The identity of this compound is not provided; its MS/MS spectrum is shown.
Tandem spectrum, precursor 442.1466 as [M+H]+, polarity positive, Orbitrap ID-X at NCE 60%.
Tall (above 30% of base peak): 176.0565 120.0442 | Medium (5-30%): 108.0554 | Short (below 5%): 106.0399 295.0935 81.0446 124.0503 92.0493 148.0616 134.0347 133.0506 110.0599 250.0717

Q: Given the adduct [M+H]+, what is the neutral mass? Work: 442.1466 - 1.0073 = 441.1393 Da.
Got 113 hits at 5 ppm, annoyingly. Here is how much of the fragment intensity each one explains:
C14H26Cl2FN9S +0.1 ppm, 100%
C19H19N7O6 -0.8 ppm, 100%
C25H17F2N5O -1.8 ppm, 100%
Tied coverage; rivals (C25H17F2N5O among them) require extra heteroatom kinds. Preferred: C19H19N7O6, -0.8 ppm, RDBE 14.
What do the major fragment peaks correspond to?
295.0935 C14H11N6O2+, loss of C5H9NO4
176.0565 C7H6N5O+, loss of C12H14N2O5
148.0616 C6H6N5+, loss of C13H14N2O6
120.0442 C7H6NO+, loss of C12H14N6O5
92.0493 C6H6N+, loss of C13H14N6O6
Putative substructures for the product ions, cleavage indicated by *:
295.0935 *C(=O)c1ccc(NCc2cnc3[nH]c(N)nc(=O)c3n2)cc1
176.0565 *Cc1cnc2[nH]c(N)nc(=O)c2n1
92.0493 *Nc1ccc(*)cc1
Classify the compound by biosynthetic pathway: Alkaloids / Pseudoalkaloids / pteridine alkaloids
Organism(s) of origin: Arabidopsis thaliana, Angelica sinensis, Phaseolus vulgaris and 2 more
Here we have 2-((4-((2-Amino-4-Oxo-1H-Pteridin-6-Yl)Methylamino)Benzoyl)Amino)Pentanedioic Acid, C19H19N7O6, whose SMILES is Nc1nc(=O)c2nc(CNc3ccc(C(=O)NC(CCC(=O)O)C(=O)O)cc3)cnc2[nH]1.
